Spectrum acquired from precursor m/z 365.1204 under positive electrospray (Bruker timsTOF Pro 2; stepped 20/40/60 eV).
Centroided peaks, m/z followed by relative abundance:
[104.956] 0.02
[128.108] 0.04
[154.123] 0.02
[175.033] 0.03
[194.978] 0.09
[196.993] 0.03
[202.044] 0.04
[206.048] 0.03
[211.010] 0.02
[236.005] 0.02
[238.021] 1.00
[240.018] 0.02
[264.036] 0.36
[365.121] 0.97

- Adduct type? [M+H]+
- Neutral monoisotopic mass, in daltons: 364.1125
- formula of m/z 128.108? C7H14NO+
- Write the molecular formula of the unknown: C17H21ClN4OS
- Connectivity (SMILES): OC1CCCC1N1CCN(c2ccc(-c3ccc(Cl)s3)nn2)CC1
